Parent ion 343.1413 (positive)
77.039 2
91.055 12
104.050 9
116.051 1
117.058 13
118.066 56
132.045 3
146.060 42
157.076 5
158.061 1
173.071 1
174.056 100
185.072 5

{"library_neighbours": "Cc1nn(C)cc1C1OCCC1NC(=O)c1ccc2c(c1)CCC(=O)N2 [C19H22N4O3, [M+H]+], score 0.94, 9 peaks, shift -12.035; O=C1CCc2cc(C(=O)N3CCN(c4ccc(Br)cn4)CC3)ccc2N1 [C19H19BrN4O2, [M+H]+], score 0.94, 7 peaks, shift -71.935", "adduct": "[M+H]+", "formula": "C17H18N4O4", "precursor_ion": "C17H19N4O4+", "groups": "carboxylic acid, amide, lactam, benzene ring, pyrazole", "smiles": "CC(C)(C(=O)O)n1cc(NC(=O)c2ccc3c(c2)CCC(=O)N3)cn1", "instrument": "Bruker timsTOF Pro 2", "collision_energy": "60 eV", "ccs": "192.8"}
